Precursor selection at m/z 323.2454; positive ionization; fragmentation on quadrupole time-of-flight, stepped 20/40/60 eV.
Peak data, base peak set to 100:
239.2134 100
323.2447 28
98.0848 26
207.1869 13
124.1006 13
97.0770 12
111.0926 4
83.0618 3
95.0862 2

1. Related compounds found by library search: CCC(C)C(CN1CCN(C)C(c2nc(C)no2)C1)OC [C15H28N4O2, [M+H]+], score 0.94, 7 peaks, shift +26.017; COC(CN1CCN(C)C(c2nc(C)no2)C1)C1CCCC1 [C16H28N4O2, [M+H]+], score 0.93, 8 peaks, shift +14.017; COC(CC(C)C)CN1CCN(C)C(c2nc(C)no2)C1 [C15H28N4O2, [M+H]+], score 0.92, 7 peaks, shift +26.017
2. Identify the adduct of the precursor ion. [M+H]+
3. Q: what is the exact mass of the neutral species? 322.2369
4. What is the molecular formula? C17H30N4O2
5. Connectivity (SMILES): COC(CN1CCN(C)C(c2nc(C)no2)C1)C1CCCCC1
